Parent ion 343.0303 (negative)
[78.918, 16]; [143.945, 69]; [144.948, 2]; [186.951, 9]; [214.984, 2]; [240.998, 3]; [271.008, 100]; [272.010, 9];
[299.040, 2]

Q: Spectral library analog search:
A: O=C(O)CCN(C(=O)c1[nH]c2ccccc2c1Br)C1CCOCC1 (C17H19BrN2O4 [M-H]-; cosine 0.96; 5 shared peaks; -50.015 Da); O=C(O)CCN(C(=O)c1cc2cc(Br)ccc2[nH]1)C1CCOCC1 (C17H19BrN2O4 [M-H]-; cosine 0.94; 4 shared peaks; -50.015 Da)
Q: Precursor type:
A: [M-H]-
Q: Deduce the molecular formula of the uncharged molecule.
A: C13H17BrN2O4
Q: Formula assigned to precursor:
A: C13H16BrN2O4-
Q: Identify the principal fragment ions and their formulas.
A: 271.008 C10H12BrN2O2-; 143.945 C4H3BrN-; 78.918 Br-
Q: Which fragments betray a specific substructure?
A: 78.918 = bromide
Q: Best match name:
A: 3-[1-(4-bromo-1H-pyrrol-2-yl)-N-(oxan-4-yl)formamido]propanoic acid
Q: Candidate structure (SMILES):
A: O=C(O)CCN(C(=O)c1cc(Br)c[nH]1)C1CCOCC1
Q: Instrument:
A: Bruker timsTOF Pro 2
Q: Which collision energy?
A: 40 eV
Q: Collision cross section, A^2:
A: 181.1
